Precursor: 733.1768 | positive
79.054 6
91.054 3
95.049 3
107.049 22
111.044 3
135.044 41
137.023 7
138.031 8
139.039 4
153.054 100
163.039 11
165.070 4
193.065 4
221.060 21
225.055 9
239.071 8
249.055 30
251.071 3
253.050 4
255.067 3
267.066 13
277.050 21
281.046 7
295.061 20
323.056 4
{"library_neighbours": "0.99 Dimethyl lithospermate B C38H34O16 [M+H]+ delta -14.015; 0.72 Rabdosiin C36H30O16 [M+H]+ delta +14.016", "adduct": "[M+H]+", "formula": "C37H32O16", "fragments": "295.061 C17H11O5+, 277.050 C17H9O4+, 267.066 C16H11O4+, 249.055 C16H9O3+, 221.060 C15H9O2+, 153.054 C8H9O3+, 135.044 C8H7O2+, 107.049 C7H7O+", "smiles": "COC(=O)C(Cc1ccc(O)c(O)c1)OC(=O)C=Cc1ccc(O)c2c1C(C(=O)OC(Cc1ccc(O)c(O)c1)C(=O)O)C(c1ccc(O)c(O)c1)O2", "name": "9'-Methyl lithospermate B", "instrument": "Orbitrap ID-X", "collision_energy": "60% (normalized)"}
